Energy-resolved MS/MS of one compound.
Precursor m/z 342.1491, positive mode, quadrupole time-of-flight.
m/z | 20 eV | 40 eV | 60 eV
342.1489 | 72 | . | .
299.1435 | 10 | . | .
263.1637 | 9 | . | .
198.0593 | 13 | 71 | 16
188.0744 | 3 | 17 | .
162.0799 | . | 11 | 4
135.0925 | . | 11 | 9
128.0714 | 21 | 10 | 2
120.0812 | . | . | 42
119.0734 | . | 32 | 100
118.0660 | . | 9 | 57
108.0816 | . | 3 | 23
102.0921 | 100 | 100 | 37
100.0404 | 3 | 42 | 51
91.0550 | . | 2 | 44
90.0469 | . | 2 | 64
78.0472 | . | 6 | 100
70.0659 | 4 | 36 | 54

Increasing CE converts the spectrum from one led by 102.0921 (C5H12NO+) to one led by 78.0472 (C6H6+).
What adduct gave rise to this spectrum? [M+H]+. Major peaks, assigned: 198.0593 C9H12NO2S+, 162.0799 C9H10N2O+, 135.0925 C8H11N2+, 128.0714 C6H10NO2+, 120.0812 C8H10N+, 119.0734 C8H9N+, 118.0660 C8H8N+, 108.0816 C7H10N+. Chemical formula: C15H23N3O4S. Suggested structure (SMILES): COC1CCN(C(=O)NCc2cccc(N(C)S(C)(=O)=O)c2)C1.
